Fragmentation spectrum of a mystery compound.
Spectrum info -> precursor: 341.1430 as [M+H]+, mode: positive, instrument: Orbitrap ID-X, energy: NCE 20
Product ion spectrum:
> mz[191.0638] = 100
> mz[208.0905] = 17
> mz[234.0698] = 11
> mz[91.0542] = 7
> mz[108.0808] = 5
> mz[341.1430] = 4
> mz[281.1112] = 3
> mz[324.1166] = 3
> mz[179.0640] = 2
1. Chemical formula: C18H20N4OS
2. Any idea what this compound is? 1-benzyl-3-{2-[5-(1-methyl-1H-pyrazol-4-yl)thiophen-2-yl]ethyl}urea
3. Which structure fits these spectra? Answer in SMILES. c1c(-c2ccc(CCNC(=O)NCc3ccccc3)s2)cnn1C
